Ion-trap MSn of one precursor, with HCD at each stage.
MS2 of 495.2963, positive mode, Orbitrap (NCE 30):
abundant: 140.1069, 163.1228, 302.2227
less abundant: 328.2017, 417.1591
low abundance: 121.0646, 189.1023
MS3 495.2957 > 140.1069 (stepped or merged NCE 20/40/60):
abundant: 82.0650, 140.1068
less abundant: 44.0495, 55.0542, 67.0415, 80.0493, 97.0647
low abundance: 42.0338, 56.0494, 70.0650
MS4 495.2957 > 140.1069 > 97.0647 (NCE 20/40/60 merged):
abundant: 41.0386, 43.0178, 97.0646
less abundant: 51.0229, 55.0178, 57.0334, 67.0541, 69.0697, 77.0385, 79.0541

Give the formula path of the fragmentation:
C28H39N4O4+ -(C20H25N3O3)-> C8H14NO+ -(C2H5N)-> C6H9O+
ADDUCT	[M+H]+
FORMULA	C28H38N4O4
SMILES	CCOC(=O)c1c(C)[nH]c(C(=O)N2CCC(C(C)C(=O)N3CCN(c4ccccc4)CC3)CC2)c1C
